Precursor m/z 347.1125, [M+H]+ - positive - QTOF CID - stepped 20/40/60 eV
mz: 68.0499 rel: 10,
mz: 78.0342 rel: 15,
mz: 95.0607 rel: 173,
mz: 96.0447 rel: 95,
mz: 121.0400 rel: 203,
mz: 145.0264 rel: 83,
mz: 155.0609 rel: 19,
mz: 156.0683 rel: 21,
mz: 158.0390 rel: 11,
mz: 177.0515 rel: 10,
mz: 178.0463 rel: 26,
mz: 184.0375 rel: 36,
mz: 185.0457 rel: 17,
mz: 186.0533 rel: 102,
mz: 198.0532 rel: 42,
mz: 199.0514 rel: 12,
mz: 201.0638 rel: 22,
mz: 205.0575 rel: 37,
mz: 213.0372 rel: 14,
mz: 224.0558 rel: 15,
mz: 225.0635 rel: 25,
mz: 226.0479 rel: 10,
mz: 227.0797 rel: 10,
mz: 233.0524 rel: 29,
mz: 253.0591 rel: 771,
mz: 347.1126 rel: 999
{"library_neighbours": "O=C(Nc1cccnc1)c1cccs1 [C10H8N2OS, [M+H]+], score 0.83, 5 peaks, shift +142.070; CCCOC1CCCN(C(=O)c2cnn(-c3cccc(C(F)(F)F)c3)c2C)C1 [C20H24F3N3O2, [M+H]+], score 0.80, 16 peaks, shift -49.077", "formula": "C17H13F3N4O", "groups": "amide; benzene ring; pyridine; pyrazole; trifluoromethyl", "smiles": "Cc1c(C(=O)Nc2cccnc2)cnn1-c1cccc(C(F)(F)F)c1"}
